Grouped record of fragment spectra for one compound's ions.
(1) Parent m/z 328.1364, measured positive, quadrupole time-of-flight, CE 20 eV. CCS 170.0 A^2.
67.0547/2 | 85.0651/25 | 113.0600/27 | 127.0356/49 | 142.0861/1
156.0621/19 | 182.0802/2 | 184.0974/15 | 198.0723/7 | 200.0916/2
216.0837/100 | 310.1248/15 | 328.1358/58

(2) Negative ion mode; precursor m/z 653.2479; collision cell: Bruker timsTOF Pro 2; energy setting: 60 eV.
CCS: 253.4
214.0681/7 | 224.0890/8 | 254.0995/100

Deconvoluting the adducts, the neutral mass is 327.1291 from 328.1364 as [M+H]+, 327.1276 from 653.2479 as [2M-H]-.
What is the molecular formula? C16H19F2NO4. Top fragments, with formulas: from the [M+H]+ precursor, 216.0837 C10H12F2NO2+, 156.0621 C8H8F2N+, 127.0356 C7H5F2+, 113.0600 C6H9O2+, 85.0651 C5H9O+. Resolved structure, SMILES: O=C(O)CCN(Cc1ccc(F)c(F)c1)C(=O)C1CCCOC1.
